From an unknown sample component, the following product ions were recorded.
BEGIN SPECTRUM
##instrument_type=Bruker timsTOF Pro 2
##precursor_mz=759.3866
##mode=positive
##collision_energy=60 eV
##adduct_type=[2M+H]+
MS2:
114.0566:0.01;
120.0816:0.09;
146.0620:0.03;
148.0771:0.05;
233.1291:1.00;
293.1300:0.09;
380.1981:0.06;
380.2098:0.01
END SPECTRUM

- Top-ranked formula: C22H25N3O3
- Structure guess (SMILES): Cc1c(NCC(=O)N2CCc3ccccc32)cccc1C(=O)N1CCOCC1
